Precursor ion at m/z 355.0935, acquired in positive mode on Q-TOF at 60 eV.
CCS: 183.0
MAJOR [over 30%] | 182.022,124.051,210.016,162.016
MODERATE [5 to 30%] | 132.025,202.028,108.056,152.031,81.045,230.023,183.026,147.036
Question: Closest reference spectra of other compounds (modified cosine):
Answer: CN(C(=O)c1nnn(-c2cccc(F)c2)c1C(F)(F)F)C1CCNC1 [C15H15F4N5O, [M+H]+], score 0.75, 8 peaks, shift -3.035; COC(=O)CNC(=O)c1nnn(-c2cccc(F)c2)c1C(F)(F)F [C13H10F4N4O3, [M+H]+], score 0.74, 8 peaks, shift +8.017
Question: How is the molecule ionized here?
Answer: [M+H]+
Question: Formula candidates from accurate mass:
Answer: C13H23ClF4S2 (-1.0 ppm), C14H21F2O4PS (-1.1 ppm), C14H10F4N6O (+2.8 ppm), C16H13F3N2O4 (+9.8 ppm), C22H14N2OS (+10.0 ppm); 123 CHNOPSFCl formulas within 10 ppm
Question: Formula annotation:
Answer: C14H10F4N6O
Question: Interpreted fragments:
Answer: 124.051 C5H6N3O+, 81.045 C4H5N2+
Question: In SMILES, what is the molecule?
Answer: C(=O)(Nc1cnn(C)c1)c1nnn(-c2ccc(F)cc2)c1C(F)(F)F
